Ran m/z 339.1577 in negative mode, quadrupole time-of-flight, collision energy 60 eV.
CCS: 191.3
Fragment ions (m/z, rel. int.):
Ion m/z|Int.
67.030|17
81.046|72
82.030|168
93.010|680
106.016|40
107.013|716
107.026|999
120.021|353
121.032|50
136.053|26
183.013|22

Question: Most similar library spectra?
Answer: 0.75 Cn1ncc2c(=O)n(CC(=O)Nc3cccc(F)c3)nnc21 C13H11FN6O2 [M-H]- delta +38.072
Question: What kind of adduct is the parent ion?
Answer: [M-H]-
Question: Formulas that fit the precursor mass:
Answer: C17H20N6O2 (+0.6 ppm), C22H25FS (-3.3 ppm), C25H21F (+6.6 ppm), C18H29O2PS (+7.0 ppm); 45 CHNOPSFCl formulas within 10 ppm
Question: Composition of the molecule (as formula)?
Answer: C17H20N6O2
Question: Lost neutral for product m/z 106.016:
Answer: C14H19NO2
Question: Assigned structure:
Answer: CCC(C)c1ccc(NC(=O)Cn2nnc3c(cnn3C)c2=O)cc1
Question: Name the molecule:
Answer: N-[4-(butan-2-yl)phenyl]-2-{7-methyl-4-oxo-3H,4H,7H-pyrazolo[3,4-d][1,2,3]triazin-3-yl}acetamide
